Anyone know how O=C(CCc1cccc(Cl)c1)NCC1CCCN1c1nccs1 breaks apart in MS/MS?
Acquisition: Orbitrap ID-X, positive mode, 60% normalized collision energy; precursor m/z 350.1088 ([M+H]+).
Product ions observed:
add_peak(67.0538, 8) / add_peak(84.0804, 5) / add_peak(86.0055, 4) / add_peak(101.0165, 3) / add_peak(103.0539, 6) / add_peak(113.0164, 89) / add_peak(125.0155, 4) / add_peak(139.0315, 50) / add_peak(167.0637, 100) / add_peak(184.0903, 5)
